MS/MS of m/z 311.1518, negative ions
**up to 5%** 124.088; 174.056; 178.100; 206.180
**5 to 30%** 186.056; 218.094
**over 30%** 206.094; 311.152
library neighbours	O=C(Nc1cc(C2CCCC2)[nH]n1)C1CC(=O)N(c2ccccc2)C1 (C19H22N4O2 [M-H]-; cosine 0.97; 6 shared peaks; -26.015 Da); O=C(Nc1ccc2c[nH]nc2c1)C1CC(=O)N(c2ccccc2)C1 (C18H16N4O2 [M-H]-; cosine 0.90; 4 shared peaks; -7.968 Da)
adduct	[M-H]-
candidate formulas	C9H22ClFN8O (+0.5 ppm), C17H20N4O2 (+1.4 ppm), C16H25ClN2O2 (-4.4 ppm), C11H22F2N4O4 (-5.9 ppm); 30 CHNOPSFCl formulas within 10 ppm
formula	C17H20N4O2
precursor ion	C17H19N4O2-
fragments	218.094 C11H12N3O2-, 206.094 C10H12N3O2-, 186.056 C11H8NO2-
groups	amide, lactam, benzene ring, pyrazole
smiles	c1ccccc1N1CC(C(=O)Nc2n[nH]c(CC)c2C)CC1=O
name	N-(5-ethyl-4-methyl-1H-pyrazol-3-yl)-5-oxo-1-phenylpyrrolidine-3-carboxamide
instrument	Bruker timsTOF Pro 2
collision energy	20 eV
ccs	182.6
